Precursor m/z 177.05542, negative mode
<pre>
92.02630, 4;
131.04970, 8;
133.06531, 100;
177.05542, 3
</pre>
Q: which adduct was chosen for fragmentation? [M-H]-
Possible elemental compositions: C8H12F2S (-0.5 ppm), C10H10O3 (-1.7 ppm), C5H11ClN4O (+3.1 ppm)
Which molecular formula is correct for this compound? C10H10O3
Looking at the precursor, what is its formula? C10H9O3-
Fragmentation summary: 133.06531 C9H9O-, 131.04970 C9H7O-, 92.02630 C6H4O-
How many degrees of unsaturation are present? 6
Substructures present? carboxylic acid; phenol; benzene ring
Please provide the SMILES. O=C(O)C1CC1c1cccc(O)c1
Which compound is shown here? 2-(3-hydroxyphenyl)cyclopropane-1-carboxylic acid
Instrument: Orbitrap ID-X
Energy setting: NCE 30%
